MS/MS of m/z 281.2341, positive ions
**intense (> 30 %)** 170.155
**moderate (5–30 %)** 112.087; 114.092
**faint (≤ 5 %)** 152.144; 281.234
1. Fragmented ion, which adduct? [M+H]+
2. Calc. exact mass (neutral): 280.2263
3. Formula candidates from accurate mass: C15H28N4O (+1.8 ppm), C12H29FN4O2 (-2.3 ppm), C8H25FN10 (+7.3 ppm)
4. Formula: C15H28N4O
5. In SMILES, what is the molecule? CCn1c(C)nnc1CN1CCCC1(CO)CC(C)C
6. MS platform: Bruker timsTOF Pro 2
7. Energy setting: 20 eV
8. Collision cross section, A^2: 169.9
